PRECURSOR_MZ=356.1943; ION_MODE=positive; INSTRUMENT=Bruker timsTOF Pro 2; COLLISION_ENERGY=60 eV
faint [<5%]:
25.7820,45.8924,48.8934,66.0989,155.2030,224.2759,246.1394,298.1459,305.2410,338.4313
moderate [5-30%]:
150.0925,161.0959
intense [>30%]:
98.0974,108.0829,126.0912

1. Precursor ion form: [M+Na]+
2. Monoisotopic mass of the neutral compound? 333.2052
3. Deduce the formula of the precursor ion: C18H27N3NaO3+
4. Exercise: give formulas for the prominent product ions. 150.0925 C9H12NO+; 126.0912 C7H12NO+; 98.0974 C6H12N+
5. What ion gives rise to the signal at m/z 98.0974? C6H12N+
6. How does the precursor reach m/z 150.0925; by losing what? C9H15N2NaO2
7. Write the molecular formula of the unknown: C18H27N3O3
8. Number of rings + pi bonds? 7
9. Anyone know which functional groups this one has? amide, alcohol, tertiary amine, piperidine
10. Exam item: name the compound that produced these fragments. N-cyclopropyl-2-hydroxy-2-{1-[(4,5,6,7-tetrahydro-1,2-benzoxazol-3-yl)methyl]piperidin-4-yl}acetamide
11. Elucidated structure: O=C(NC1CC1)C(O)C1CCN(Cc2noc3c2CCCC3)CC1
